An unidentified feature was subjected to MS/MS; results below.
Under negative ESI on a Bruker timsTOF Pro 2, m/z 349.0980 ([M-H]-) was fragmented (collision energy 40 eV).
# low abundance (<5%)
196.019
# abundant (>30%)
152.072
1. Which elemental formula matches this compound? C15H18N4O4S
2. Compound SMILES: C1CCCC2C(=O)N(CCC(=O)Nc3ncc(C(N)=O)s3)C(=O)C12
